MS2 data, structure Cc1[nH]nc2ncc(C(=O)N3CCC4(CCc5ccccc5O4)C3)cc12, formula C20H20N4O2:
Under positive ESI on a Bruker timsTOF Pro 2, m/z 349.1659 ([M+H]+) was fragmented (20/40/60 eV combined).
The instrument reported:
30-100% at m/z 132.0563, 160.0514, 162.0670, 349.1669.
5-30% at m/z 105.0455, 134.0718, 243.1247.
0-5% at m/z 77.0387, 78.0341, 106.0656, 188.1078.
